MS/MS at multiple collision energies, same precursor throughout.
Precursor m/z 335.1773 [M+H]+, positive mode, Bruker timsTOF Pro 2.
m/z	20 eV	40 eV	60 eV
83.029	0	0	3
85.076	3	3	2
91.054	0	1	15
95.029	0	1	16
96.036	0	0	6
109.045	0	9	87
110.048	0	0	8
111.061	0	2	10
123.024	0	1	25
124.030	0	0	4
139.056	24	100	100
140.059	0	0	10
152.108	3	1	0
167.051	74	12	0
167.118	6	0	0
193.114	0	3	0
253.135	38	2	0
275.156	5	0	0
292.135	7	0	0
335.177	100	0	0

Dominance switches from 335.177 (C18H24FN2O3+) to 139.056 (C8H8FO+) across the collision energy range.
1. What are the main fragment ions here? 253.135 C13H18FN2O2+; 167.051 C9H8FO2+; 139.056 C8H8FO+; 123.024 C7H4FO+; 111.061 C7H8F+; 109.045 C7H6F+; 95.029 C6H4F+; 91.054 C7H7+
2. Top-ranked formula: C18H23FN2O3
3. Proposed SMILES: COC(=O)C(c1ccc(F)cc1)N1CCN(C(=O)C2CCC2)CC1
